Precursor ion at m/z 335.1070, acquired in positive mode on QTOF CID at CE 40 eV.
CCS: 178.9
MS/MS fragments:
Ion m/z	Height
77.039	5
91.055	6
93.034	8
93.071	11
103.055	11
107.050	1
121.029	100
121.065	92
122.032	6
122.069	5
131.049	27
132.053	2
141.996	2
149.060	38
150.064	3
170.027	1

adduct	[M+H]+
formula	C16H18N2O4S
smiles	CCOC(=O)c1csc(CNC(=O)c2ccccc2OCC)n1
